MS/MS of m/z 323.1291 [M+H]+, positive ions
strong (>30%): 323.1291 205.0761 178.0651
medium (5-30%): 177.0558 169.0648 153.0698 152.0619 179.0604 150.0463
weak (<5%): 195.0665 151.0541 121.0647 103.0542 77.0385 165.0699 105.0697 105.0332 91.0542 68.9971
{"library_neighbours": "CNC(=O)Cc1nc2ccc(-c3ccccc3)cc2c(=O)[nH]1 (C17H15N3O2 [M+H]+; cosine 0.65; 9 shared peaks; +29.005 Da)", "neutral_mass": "322.1218", "formula": "C21H14N4", "diagnostic_ions": "77.0385 = phenyl", "smiles": "c1ccc(-c2nc3nccc(-c4cccc5ccccc45)n3n2)cc1", "instrument": "Orbitrap ID-X, MSn scans merged into one pseudo-MS2", "collision_energy": "stepped or merged NCE 20/30/40/60"}
